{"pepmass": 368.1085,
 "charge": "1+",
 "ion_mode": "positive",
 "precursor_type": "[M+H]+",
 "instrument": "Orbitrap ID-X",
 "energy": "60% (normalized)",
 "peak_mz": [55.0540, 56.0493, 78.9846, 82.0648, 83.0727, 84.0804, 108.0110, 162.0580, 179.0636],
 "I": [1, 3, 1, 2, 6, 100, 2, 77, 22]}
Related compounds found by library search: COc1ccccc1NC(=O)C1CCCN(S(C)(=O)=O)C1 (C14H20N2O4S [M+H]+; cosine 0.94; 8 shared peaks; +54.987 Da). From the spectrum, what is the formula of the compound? C16H21N3O3S2. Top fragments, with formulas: 179.0636 C9H11N2S+; 162.0580 C6H12NO2S+; 84.0804 C5H10N+. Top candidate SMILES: Cc1cc(C)c2sc(NC(=O)C3CCCCN3S(C)(=O)=O)nc2c1.
